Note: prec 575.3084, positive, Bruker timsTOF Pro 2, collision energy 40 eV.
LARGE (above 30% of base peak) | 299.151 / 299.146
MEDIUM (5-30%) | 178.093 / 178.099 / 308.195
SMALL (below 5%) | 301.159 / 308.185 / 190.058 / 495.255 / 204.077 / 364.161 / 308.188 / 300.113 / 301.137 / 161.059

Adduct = [2M+Na]+
Formula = C14H20N4O2
Fragments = 190.058 C7H9N3NaO2+, 178.099 C9H12N3O+
Smiles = Cc1cc(C)c(C(=O)N2CCC3C(C2)NC(=O)N3C)[nH]1
